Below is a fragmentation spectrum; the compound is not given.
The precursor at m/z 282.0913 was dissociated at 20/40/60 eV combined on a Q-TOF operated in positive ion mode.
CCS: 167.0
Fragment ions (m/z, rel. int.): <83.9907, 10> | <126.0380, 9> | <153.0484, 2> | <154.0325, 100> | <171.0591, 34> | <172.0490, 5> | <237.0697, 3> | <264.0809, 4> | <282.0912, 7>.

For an [M+H]+ ion, the uncharged species has mass 282.0913 - 1.0073 = 281.0840 Da.
We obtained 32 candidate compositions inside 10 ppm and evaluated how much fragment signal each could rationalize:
C9H16FN3O4S -1.9 ppm, 88%
C12H15N3O3S +2.2 ppm, 92%
C7H16ClN7OS +5.2 ppm, 88%
Chosen: C12H15N3O3S. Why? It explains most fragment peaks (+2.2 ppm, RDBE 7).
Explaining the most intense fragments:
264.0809 C12H14N3O2S+, loss of water (H2O)
171.0591 C7H11N2OS+, loss of C5H5NO2
154.0325 C7H8NOS+, loss of C5H8N2O2
126.0380 C6H8NS+, loss of C6H8N2O3
83.9907 C3H2NS+, loss of C9H14N2O3
Portions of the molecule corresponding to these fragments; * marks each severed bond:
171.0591 *NC(=O)c1csc(C(C)C)n1
154.0325 *C(=O)c1csc(C(C)C)n1
126.0380 *c1csc(C(C)C)n1
83.9907 *c1csc(*)n1
We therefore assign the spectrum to CC(C)c1nc(C(=O)NC2CCC(=O)NC2=O)cs1, a compound of formula C12H15N3O3S.
